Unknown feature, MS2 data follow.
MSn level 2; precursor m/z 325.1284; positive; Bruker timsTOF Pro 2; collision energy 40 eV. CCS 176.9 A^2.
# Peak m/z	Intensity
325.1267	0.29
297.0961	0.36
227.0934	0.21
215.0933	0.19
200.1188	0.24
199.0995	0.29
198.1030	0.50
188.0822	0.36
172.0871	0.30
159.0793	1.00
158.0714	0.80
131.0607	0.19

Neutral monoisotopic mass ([M+H]+): 325.1284 - 1.0073 = 324.1211 Da
Formula: C15H15F3N4O, +4.1 ppm, RDBE 9 (one of 53 candidates at 10 ppm).
Annotated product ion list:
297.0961 C13H12F3N4O+, loss of ethylene (C2H4)
227.0934 C12H11N4O+, loss of C3H5F3
215.0933 C11H11N4O+, loss of C4H5F3
188.0822 C10H10N3O+, loss of C5H6F3N
158.0714 C9H8N3+, loss of C6H8F3NO
131.0607 C8H7N2+, loss of C7H9F3N2O
Substructure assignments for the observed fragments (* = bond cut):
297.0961 *C(*)N(CC(F)(F)F)C(=O)c1cncc(-c2cnn(C)c2)c1
227.0934 *N(C(=O)c1cncc(-c2cnn(*)c2)c1)C1CC1
215.0933 *CN(*)C(=O)c1cncc(-c2cnn(C)c2)c1
188.0822 *C(=O)c1cncc(-c2cnn(C)c2)c1
Solution: N-cyclopropyl-5-(1-methyl-1H-pyrazol-4-yl)-N-(2,2,2-trifluoroethyl)pyridine-3-carboxamide (C15H15F3N4O), SMILES Cn1cc(-c2cncc(C(=O)N(CC(F)(F)F)C3CC3)c2)cn1.
